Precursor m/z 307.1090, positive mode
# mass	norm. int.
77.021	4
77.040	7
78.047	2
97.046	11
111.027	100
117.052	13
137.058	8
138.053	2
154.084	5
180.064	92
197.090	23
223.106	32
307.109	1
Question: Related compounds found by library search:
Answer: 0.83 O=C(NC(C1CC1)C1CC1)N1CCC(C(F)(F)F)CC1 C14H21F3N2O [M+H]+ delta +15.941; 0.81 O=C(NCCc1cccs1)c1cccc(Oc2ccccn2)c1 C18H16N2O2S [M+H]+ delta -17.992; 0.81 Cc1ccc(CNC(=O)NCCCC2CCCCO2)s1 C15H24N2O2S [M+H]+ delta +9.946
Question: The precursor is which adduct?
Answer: [M+H]+
Question: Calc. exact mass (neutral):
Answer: 306.1014
Question: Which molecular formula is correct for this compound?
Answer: C13H17F3N2OS
Question: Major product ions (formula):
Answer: 223.106 C9H14F3N2O+; 197.090 C7H12F3N2O+; 180.064 C7H9F3NO+; 154.084 C6H11F3N+; 137.058 C6H8F3+; 117.052 C6H7F2+; 77.021 C3H3F2+
Question: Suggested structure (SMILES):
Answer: CC(NC(=O)N1CCCC(C(F)(F)F)C1)c1cccs1
Question: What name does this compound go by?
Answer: N-[1-(thiophen-2-yl)ethyl]-3-(trifluoromethyl)piperidine-1-carboxamide
Question: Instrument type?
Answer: Bruker timsTOF Pro 2
Question: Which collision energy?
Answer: 20/40/60 eV combined
Question: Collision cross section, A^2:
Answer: 161.0
